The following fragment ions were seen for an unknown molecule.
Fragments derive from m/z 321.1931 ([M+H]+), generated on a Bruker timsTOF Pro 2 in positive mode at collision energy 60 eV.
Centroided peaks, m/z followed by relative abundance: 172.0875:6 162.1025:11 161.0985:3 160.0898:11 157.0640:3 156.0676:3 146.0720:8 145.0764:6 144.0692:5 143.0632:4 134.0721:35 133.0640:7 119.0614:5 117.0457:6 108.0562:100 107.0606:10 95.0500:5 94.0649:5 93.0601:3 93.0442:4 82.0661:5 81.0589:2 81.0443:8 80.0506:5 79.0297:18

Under [M+H]+, neutral M equals 321.1931 - 1.0073 = 320.1858 Da.
Formula: C16H24N4O3, +3.1 ppm, RDBE 7 (one of 19 candidates at 10 ppm).
Which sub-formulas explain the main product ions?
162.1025 C9H12N3+, loss of C7H13NO3
160.0898 C9H10N3+, loss of C7H15NO3
146.0720 C8H8N3+, loss of C8H17NO3
134.0721 C7H8N3+, loss of C9H17NO3
117.0457 C7H5N2+, loss of C9H20N2O3
108.0562 C5H6N3+, loss of C11H19NO3
107.0606 C6H7N2+, loss of C10H18N2O3
81.0443 C4H5N2+, loss of C12H20N2O3
79.0297 C4H3N2+, loss of C12H22N2O3
The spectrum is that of 3-[N-(propan-2-yl)-1-[1-(pyrazin-2-yl)piperidin-4-yl]formamido]propanoic acid, C16H24N4O3, SMILES CC(C)N(CCC(=O)O)C(=O)C1CCN(c2cnccn2)CC1.
